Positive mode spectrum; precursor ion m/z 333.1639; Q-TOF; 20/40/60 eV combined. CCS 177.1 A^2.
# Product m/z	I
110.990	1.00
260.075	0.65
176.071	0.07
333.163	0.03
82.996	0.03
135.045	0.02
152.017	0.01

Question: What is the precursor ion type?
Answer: [M+H]+
Question: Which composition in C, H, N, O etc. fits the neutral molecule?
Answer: C18H24N2O2S
Question: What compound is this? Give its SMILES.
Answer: CCN(CC)C(CNC(=O)c1cccs1)c1cccc(OC)c1
